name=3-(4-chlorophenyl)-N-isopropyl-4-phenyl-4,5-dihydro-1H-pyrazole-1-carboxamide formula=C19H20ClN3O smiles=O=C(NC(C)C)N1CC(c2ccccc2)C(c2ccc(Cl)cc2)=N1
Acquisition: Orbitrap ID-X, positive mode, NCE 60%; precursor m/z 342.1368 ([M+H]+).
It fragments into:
- W (up to 5%): 91.0539,139.0055
- M (5 to 30%): 138.0102,193.0886
- S (over 30%): 128.0491,146.0597
